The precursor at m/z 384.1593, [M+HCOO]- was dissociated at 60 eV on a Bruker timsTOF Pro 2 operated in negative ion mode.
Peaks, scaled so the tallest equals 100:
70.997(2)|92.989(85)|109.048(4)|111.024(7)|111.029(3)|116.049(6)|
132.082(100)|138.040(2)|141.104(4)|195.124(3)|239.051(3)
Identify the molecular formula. C16H25N3O3S
Proposed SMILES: CNS(=O)(=O)Cc1ccc(CNC(=O)N2CCCCCC2)cc1
